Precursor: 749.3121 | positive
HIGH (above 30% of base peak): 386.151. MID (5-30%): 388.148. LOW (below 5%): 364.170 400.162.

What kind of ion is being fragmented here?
[2M+Na]+
Give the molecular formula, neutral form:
C18H25N3O3S
Instrument:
Bruker timsTOF Pro 2
Collision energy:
40 eV
CCS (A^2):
271.0
